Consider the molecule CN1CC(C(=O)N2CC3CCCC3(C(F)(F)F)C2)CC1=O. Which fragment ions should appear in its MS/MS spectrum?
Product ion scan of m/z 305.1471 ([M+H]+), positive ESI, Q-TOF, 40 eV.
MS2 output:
Minor (≤ 5 %) | 192.1007 [C11H14NO2+] 160.0937 [C8H12F2N+] 123.0619 112.0393 [C5H6NO2+]
Intermediate (5–30 %) | 206.0802 [C9H11F3NO+] 178.0845 [C8H11F3N+] 163.0731 [C8H10F3+] 140.0883
Dominant (> 30 %) | 262.1058 [C12H15F3NO2+] 234.1107 [C11H15F3NO+] 180.0999 [C8H13F3N+] 98.0600 [C5H8NO+]
CCS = 167.0
